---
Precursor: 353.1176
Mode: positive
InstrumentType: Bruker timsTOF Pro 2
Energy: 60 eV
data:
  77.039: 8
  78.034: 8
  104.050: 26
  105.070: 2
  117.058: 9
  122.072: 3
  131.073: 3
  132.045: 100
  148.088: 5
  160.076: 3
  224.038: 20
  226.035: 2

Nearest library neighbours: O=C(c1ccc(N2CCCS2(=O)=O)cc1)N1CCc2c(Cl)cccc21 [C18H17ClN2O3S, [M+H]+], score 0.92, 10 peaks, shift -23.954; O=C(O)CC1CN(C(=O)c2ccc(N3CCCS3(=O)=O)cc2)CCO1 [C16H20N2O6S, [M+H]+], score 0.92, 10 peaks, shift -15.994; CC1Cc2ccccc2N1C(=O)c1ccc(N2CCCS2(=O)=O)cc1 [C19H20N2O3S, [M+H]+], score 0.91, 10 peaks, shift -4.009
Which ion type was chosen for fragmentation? [M+H]+
Candidate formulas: C16H17F5O3 (+1.5 ppm), C16H20N2O5S (+2.9 ppm), C16H27Cl2O2P (-6.4 ppm), C11H20F4N2O4S (+6.6 ppm); 99 CHNOPSFCl formulas within 10 ppm
What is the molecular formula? C16H20N2O5S
Signature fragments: 77.039 = phenyl
Any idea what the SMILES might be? CC1(C(=O)O)CCN(C(=O)c2ccc(N3CCCS3(=O)=O)cc2)C1
